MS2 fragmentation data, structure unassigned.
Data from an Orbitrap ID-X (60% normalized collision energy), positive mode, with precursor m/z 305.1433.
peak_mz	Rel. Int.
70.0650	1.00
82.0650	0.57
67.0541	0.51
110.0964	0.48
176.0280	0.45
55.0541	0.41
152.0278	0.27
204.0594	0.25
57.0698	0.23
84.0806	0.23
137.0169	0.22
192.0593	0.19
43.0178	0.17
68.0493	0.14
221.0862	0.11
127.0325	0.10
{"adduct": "[M+H]+", "precursor_ion": "C15H21N4OS+", "diagnostic_ions": "70.0650 = pyrrolinium (proline/pyrrolidine immonium); 57.0698 = butyl cation", "formula": "C15H20N4OS", "smiles": "c1cc2sc(NC3CCN(C4CCOCC4)C3)nc2cn1"}
